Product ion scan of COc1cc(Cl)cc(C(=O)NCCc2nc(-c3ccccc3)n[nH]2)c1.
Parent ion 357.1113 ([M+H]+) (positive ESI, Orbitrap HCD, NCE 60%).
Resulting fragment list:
```text
[172.087,999] "C10H10N3+",
[169.005,615] "C8H6ClO2+",
[159.021,603],
[129.010,103] "C6H6ClO+",
[125.987,227] "C6H3ClO+",
[119.060,109],
[104.049,149] "C7H6N+",
[95.049,162]
```
